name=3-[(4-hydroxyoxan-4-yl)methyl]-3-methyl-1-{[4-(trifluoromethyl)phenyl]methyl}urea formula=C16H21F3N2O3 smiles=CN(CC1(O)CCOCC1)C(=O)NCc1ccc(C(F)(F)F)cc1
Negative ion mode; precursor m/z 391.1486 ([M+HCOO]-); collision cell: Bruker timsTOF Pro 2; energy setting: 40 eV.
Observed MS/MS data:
# strong
200.033 [C9H5F3NO-]; 145.027 [C7H4F3-]; 144.103 [C7H14NO2-]; 86.061 [C4H8NO-]
# medium
345.143 [C16H20F3N2O3-]; 245.092 [C11H12F3N2O-]; 172.037 [C8H5F3N-]; 142.087 [C7H12NO2-]; 126.094 [C7H12NO-]
# weak
180.027; 172.056; 96.082 [C6H10N-]
